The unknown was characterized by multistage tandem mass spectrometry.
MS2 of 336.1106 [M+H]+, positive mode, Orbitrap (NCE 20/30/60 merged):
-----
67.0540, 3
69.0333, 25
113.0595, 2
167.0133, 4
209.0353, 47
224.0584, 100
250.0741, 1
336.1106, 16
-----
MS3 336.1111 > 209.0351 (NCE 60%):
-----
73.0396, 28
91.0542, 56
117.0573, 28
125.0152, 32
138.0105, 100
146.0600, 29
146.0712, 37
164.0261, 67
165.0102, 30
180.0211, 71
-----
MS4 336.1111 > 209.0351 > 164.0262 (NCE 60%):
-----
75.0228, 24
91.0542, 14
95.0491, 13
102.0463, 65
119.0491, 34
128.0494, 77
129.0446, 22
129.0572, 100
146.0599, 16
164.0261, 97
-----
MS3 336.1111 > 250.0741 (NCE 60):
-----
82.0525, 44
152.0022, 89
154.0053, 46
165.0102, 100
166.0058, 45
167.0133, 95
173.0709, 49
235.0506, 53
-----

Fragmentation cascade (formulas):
C16H19ClN3O3+ -(C4H14ClNO)-> C12H5N2O2+ -(HN2O)-> C12H4O+
C16H19ClN3O3+ -(C4H6O2)-> C12H13ClN3O+
FORMULA: C16H18ClN3O3
SMILES: COc1ccc(Cl)cc1-c1cc(NC(=O)CC2CCOC2)n[nH]1
